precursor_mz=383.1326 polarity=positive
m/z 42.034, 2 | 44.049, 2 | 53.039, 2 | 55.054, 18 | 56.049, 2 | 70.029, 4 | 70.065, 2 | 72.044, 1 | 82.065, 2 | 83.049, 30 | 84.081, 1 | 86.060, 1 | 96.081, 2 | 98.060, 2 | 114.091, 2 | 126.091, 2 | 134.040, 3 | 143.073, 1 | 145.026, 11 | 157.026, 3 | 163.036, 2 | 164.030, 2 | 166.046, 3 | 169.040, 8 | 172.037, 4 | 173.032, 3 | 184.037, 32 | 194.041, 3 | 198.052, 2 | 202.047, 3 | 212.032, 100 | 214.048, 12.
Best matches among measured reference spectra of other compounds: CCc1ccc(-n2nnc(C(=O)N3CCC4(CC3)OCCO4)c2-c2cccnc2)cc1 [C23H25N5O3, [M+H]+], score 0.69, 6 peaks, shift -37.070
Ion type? [M+H]+
Formula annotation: C17H17F3N4O3
Major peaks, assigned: 145.026 C7H4F3+; 83.049 C5H7O+; 70.029 C3H4NO+; 55.054 C4H7+
Annotated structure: O=C(c1cn(-c2cccc(C(F)(F)F)c2)nn1)N1CCOCC12CCOC2
Instrument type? Orbitrap ID-X
Energy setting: NCE 60
